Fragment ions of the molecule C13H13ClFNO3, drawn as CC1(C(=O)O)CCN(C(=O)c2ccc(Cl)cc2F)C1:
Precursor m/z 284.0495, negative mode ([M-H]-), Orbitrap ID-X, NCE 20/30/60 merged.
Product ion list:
Large (> 30 %): 108.9846	128.9910	284.0487
Medium (5–30 %): 240.0590
Small (≤ 5 %): 172.9806
